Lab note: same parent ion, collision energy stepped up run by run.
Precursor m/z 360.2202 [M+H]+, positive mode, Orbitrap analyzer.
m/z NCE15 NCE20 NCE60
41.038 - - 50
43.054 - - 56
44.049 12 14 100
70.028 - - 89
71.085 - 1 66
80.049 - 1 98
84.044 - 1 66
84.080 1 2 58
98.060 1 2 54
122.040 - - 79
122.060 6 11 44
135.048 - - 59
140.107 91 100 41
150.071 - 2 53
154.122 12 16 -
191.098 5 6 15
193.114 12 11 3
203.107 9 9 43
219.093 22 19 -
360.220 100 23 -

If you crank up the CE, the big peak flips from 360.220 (C19H27FN5O+) to 44.049 (C2H6N+).
Major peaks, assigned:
219.093 C12H12FN2O+; 193.114 C11H14FN2+; 191.098 C11H12FN2+; 150.071 C9H9FN+; 135.048 C8H6FN+; 122.040 C7H5FN+; 98.060 C5H8NO+; 84.080 C5H10N+
What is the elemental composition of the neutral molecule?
C19H26FN5O
Give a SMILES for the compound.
CC(C)CCn1cc(C(=O)N2CCN(c3cccc(F)c3)CC2C)nn1
